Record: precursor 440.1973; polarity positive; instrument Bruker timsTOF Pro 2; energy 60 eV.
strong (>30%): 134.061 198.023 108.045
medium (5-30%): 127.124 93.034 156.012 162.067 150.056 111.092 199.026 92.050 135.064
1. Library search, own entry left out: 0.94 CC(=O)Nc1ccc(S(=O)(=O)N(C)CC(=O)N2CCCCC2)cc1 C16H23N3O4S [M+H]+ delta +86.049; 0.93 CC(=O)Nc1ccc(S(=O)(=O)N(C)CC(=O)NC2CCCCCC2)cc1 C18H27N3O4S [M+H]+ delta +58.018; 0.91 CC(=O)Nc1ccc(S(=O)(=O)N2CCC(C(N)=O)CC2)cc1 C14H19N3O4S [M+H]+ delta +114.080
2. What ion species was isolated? [M+H]+
3. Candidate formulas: C20H25N9OS (-0.6 ppm), C14H24F3N9O4 (-0.7 ppm), C17H34N3O6PS (-1.3 ppm), C19H29N5O5S (+2.5 ppm), C13H30N9O4PS (+4.8 ppm); 150 CHNOPSFCl formulas within 10 ppm
4. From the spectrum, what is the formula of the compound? C19H29N5O5S
5. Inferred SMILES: C(=O)(CN(C)S(=O)(=O)c1ccc(NC(C)=O)cc1)N1CCN(C(C)(C)C(N)=O)CC1
